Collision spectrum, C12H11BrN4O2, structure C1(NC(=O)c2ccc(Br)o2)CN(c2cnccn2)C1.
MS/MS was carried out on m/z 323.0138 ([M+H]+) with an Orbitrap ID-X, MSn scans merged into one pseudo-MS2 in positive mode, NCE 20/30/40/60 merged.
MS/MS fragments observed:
323.0136 49
172.9232 17
134.0711 100
116.9333 6
108.0554 12
107.0602 26
97.0394 6
81.0445 4
80.0493 11
54.0337 4
53.0385 14
52.0181 8
